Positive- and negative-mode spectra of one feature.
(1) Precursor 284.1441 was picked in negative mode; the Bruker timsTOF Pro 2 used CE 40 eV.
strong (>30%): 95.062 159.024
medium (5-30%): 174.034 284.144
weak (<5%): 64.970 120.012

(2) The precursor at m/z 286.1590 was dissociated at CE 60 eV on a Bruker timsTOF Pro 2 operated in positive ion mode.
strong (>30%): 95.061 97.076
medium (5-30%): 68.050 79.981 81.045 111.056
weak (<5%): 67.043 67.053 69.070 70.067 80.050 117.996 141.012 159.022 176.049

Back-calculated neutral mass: 285.1514 from 284.1441 as [M-H]-, 285.1517 from 286.1590 as [M+H]+.
{"formula": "C13H23N3O2S", "fragments": "from the [M-H]- precursor, 174.034 C5H8N3O2S-, 120.012 C3H6NO2S-, 95.062 C5H7N2-, 64.970 HO2S-", "smiles": "C1(CNS(=O)(=O)c2cn(C)nc2C)CCCCCC1", "name": "N-(cycloheptylmethyl)-1,3-dimethyl-1H-pyrazole-4-sulfonamide"}
